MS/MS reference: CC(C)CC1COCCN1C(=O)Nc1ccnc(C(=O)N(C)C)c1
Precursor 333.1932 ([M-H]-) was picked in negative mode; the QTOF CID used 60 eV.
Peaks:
m/z: 92.0381 | abundance: 37
m/z: 93.0463 | abundance: 36
m/z: 118.0165 | abundance: 7
m/z: 120.0330 | abundance: 5
m/z: 134.0716 | abundance: 6
m/z: 136.0879 | abundance: 6
m/z: 149.0598 | abundance: 54
m/z: 164.0828 | abundance: 100
CCS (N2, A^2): 190.2
